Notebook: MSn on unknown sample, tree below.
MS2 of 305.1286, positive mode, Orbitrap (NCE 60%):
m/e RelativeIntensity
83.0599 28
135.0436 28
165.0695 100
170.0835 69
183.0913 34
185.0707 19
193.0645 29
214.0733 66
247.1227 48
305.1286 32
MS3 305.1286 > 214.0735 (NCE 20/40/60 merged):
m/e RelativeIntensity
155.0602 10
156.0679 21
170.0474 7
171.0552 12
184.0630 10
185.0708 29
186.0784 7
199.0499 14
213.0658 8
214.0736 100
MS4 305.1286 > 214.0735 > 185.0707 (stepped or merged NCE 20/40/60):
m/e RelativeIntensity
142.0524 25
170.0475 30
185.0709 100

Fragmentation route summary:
C19H17N2O2+ -(C7H7)-> C12H10N2O2+ -(CHO)-> C11H9N2O+
Q: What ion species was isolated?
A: [M+H-H2O]+
Q: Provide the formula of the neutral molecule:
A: C19H18N2O3
Q: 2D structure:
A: Cn1ccnc1CC(O)(c1ccccc1)c1ccc2c(c1)OCO2
